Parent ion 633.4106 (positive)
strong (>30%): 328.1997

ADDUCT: [2M+Na]+
FORMULA: C17H27N3O2
FRAGMENTS: 328.1997 C17H27N3NaO2+
INSTRUMENT: Bruker timsTOF Pro 2
COLLISION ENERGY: 40 eV
CCS: 287.0
